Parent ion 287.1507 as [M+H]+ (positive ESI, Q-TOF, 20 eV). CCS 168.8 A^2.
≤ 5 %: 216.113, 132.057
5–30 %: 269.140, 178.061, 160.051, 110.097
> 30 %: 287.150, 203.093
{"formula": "C15H18N4O2", "smiles": "C1CC1C1CN(C(=O)c2ccnc3c2ncn3C)CCO1", "name": "2-cyclopropyl-4-{3-methyl-3H-imidazo[4,5-b]pyridine-7-carbonyl}morpholine"}
